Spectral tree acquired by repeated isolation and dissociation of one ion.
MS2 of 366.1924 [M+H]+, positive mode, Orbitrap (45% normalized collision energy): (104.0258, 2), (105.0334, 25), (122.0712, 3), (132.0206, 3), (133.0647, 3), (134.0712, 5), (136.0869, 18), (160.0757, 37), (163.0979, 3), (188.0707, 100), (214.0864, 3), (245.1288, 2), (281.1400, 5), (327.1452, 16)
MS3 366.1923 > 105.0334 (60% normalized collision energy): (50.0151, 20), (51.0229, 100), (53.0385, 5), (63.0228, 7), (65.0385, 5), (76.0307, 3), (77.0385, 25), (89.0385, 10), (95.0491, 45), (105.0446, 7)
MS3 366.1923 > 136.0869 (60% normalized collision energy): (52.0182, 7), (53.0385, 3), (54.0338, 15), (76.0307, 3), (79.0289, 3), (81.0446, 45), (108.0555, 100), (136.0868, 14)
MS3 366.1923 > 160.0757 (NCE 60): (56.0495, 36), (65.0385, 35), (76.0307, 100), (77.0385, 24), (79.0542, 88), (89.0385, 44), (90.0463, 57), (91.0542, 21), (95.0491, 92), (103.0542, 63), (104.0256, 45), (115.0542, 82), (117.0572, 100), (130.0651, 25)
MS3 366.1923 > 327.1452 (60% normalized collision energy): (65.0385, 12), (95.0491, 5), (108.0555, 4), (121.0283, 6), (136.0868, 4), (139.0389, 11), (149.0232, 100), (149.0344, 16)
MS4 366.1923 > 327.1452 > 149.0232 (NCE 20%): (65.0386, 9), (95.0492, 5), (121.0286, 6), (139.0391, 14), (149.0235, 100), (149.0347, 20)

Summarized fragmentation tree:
C20H24N5O2+ -(C13H19N5O)-> C7H5O+
C20H24N5O2+ -(C13H14N2O2)-> C7H10N3+
C20H24N5O2+ -(C10H14N4O)-> C10H10NO+
C20H24N5O2+ -(H7O2)-> C20H17N5+
Q: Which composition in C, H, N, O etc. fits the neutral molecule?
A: C20H23N5O2
Q: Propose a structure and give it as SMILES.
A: O=C(NC1CC1)c1ccc(C(=O)N2CCCN(c3cccnn3)CC2)cc1
